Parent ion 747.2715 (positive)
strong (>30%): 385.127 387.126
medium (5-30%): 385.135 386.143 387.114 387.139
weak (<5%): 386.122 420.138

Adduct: [2M+Na]+
MolecularFormula: C19H23ClN2O3
Which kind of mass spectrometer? Bruker timsTOF Pro 2
Collision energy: 20 eV
CCS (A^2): 261.6
